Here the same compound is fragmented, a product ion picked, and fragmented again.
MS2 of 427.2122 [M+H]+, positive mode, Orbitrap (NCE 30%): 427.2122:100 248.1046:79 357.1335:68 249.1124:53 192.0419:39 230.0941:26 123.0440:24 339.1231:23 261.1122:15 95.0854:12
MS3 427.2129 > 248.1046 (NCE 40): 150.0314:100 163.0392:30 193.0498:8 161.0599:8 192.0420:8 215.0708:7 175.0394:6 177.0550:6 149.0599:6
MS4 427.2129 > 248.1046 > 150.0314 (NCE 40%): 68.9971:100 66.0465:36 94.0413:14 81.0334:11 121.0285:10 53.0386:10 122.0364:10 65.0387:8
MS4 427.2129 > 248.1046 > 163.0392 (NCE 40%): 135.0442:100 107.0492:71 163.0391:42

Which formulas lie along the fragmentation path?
C25H31O6+ -(C11H15O2)-> C14H16O4+ -(C6H10O)-> C8H6O3+
C25H31O6+ -(C11H15O2)-> C14H16O4+ -(C5H9O)-> C9H7O3+
{"formula": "C25H30O6", "name": "8-(2,4-dihydroxy-6-pentylphenoxy)-6-hydroxy-3-pentyl-1H-isochromen-1-one", "smiles": "c1(CCCCC)cc2cc(O)cc(Oc3c(O)cc(O)cc3CCCCC)c2c(=O)o1"}
